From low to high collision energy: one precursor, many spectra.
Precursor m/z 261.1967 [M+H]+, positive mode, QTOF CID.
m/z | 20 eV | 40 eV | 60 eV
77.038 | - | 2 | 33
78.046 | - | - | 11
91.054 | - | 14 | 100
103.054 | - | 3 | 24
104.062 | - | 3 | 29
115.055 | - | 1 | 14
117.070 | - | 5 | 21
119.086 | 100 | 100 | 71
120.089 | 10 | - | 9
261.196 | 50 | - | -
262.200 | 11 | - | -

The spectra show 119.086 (C9H11+) as the strongest signal at low energy, with 91.054 (C7H7+) taking its place at high energy.
- Assign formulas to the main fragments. 119.086 C9H11+, 117.070 C9H9+, 115.055 C9H7+, 104.062 C8H8+, 103.054 C8H7+, 91.054 C7H7+, 77.038 C6H5+
- MolecularFormula: C16H24N2O
- 2D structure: Cc1cccc(C)c1CNC1CCCC(C(N)=O)C1
